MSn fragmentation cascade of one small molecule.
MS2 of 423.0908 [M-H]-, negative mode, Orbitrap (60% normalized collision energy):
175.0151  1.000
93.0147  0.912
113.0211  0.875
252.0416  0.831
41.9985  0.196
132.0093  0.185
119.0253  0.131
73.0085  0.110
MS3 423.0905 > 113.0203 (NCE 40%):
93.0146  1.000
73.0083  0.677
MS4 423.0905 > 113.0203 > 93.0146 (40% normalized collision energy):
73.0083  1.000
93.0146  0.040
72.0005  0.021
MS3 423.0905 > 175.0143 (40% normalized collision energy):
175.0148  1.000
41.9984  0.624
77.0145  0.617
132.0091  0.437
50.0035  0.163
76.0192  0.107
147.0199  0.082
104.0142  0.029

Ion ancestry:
C21H13F2N4O4- -(C15H10N4O4)-> C6H3F2- -(FH)-> C6H2F-
{"formula": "C21H14F2N4O4", "smiles": "COc1ccc(-c2noc(-c3ccc(NC(=O)c4cc(F)cc(F)c4)cc3O)n2)cn1"}
